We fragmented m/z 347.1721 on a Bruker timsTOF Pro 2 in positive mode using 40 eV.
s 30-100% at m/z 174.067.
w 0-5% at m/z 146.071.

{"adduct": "[M+H]+", "formula": "C17H22N4O4", "fragments": "174.067 C9H8N3O+", "groups": "carboxylic acid; amide; methoxy; piperidine; pyrazole; pyrimidine", "smiles": "COCC1(C(=O)O)CCCN(C(=O)c2cnn3c(C)cc(C)nc23)C1"}
